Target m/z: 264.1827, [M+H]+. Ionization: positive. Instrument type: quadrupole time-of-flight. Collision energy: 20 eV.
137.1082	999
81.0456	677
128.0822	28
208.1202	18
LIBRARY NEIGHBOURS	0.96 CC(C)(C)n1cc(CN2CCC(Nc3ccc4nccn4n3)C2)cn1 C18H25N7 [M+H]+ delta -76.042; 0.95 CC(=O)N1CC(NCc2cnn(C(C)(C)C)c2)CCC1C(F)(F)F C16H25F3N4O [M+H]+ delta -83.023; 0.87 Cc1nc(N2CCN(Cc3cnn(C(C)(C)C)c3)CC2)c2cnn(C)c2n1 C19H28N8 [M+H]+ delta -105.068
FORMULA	C13H21N5O
FRAGMENTS	137.1082 C8H13N2+; 81.0456 C4H5N2+
SMILES	CCCc1nnc(NCc2cnn(C(C)(C)C)c2)o1
NAME	N-[(1-tert-butyl-1H-pyrazol-4-yl)methyl]-5-propyl-1,3,4-oxadiazol-2-amine
